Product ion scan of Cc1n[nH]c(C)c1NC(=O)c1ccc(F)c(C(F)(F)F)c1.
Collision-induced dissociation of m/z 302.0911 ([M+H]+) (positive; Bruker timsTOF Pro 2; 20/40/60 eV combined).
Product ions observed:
"95.0608","12"(C5H7N2+) "113.0200","2" "143.0106","3"(C7H2F3+) "163.0169","64"(C7H3F4+) "191.0126","65"(C8H3F4O+) "282.0852","3"(C13H11F3N3O+) "284.0812","5"(C13H10F4N3+) "302.0919","100"(C13H12F4N3O+)
CCS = 173.5
